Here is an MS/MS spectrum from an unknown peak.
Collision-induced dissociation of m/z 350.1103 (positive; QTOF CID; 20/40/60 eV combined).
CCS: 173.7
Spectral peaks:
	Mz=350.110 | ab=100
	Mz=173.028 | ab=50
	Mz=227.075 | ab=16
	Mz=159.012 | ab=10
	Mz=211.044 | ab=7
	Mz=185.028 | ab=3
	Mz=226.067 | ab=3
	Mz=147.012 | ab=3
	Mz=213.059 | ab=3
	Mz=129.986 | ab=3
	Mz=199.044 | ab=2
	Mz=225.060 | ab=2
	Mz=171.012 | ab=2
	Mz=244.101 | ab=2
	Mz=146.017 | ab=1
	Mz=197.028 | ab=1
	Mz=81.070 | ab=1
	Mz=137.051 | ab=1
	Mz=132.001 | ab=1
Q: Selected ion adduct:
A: [M+H]+
Q: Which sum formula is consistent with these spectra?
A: C14H21ClFN3O2S
Q: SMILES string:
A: CC(C)S(=O)(=O)NCC1CCCN(c2ncc(Cl)cc2F)C1
